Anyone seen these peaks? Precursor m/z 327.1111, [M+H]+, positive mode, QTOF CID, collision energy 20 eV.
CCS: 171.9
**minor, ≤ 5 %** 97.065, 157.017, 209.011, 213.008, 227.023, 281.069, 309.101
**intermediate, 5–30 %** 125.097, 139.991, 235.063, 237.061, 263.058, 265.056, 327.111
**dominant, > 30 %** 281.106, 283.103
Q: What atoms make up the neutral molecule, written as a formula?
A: C15H19ClN2O4
Q: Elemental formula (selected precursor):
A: C15H20ClN2O4+
Q: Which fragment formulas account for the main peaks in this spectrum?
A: 281.106 C14H18ClN2O2+; 263.058 C13H12ClN2O2+; 235.063 C12H12ClN2O+
Q: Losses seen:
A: CH2O2 (formic acid (or H2O + CO)) to 281.106
Q: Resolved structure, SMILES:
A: CCOC1CC(NC(=O)c2ccc(Cl)cn2)(C(=O)O)C1(C)C
